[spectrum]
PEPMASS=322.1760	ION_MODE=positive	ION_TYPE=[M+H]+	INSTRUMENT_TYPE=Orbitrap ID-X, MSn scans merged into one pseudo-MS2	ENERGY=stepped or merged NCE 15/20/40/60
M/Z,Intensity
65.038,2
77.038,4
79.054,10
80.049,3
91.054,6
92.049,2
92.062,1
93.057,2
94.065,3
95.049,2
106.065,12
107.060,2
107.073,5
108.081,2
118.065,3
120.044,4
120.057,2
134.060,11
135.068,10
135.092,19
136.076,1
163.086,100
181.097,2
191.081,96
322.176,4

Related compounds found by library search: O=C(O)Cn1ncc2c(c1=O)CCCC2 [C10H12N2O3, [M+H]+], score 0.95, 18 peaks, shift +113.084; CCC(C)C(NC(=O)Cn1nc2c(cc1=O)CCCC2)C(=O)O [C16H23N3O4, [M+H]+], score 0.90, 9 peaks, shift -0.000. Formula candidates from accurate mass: C16H23N3O4 (-0.4 ppm), C11H24ClN7O2 (+2.3 ppm), C11H23F4N3O3 (+3.6 ppm), C9H20F5N7 (-4.1 ppm), C9H20FN9O3 (+4.4 ppm); 12 CHNOPSFCl formulas within 5 ppm. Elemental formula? C16H23N3O4. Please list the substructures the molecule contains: carboxylic acid, amide. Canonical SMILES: CC(C)CC(NC(=O)Cn1nc2c(cc1=O)CCCC2)C(=O)O.
